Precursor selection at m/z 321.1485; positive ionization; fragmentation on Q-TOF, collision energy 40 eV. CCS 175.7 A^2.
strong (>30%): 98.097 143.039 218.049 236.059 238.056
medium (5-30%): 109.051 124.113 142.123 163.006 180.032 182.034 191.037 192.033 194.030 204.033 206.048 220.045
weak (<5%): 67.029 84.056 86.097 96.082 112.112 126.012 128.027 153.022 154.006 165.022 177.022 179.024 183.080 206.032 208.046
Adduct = [M+H]+
Formula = C16H21ClN4O
Smiles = OCC(CN1CCCCC1)Nc1cnc2cc(Cl)ccc2n1
